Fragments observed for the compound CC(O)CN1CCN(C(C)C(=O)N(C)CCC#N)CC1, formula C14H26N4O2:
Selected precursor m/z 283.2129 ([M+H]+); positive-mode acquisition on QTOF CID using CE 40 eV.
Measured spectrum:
| m/z | rel. int. | ion |
|---|---|---|
| 72.0814 | 4 | C4H10N+ |
| 84.0815 | 42 | C5H10N+ |
| 96.0809 | 3 | C6H10N+ |
| 97.0765 | 24 | C5H9N2+ |
| 99.0924 | 3 | C5H11N2+ |
| 100.0760 | 5 | C5H10NO+ |
| 102.0919 | 3 | C5H12NO+ |
| 111.0922 | 12 | C6H11N2+ |
| 112.0998 | 51 | C6H12N2+ |
| 114.0917 | 40 | C6H12NO+ |
| 127.1232 | 4 | C7H15N2+ |
| 142.1106 | 43 | C7H14N2O+ |
| 153.1391 | 4 | C9H17N2+ |
| 156.1261 | 4 | C8H16N2O+ |
| 169.1344 | 3 | C9H17N2O+ |
| 171.1497 | 100 | C9H19N2O+ |
